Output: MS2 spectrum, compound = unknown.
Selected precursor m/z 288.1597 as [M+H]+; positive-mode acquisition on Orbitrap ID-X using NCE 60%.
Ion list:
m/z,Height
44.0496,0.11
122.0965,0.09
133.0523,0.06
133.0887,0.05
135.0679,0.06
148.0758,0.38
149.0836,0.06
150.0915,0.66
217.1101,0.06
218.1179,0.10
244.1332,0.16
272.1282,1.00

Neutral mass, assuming [M+H]+: 288.1597 - 1.0073 = 287.1524 Da.
Neutral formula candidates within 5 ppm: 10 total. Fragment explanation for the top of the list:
C8H23FN5O3P +0.6 ppm, 93%
C17H21NO3 +1.0 ppm, 100%
C7H19F2N7O3 +2.4 ppm, 98%
C12H22ClN5O +4.0 ppm, 84%
Best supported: C17H21NO3, mass error +1.0 ppm, RDBE 8.
Assign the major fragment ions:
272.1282 C16H18NO3+, loss of CH4
244.1332 C15H18NO2+, loss of C2H4O
218.1179 C13H16NO2+, loss of C4H6O
150.0915 C9H12NO+, loss of C8H10O2
148.0758 C9H10NO+, loss of C8H12O2
122.0965 C8H12N+, loss of C9H10O3
44.0496 C2H6N+, loss of C15H16O3
Our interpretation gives D7-Mesembrenone (C17H21NO3): C12(c3ccc(OC)c(OC)c3)CCC(=O)C=C1N(C)CC2
